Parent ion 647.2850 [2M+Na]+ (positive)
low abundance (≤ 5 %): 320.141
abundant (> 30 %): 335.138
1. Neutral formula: C18H20N2O3
2. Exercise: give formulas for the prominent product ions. 335.138 C18H20N2NaO3+
3. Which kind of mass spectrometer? Bruker timsTOF Pro 2
4. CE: stepped 20/40/60 eV
5. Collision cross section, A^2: 248.0
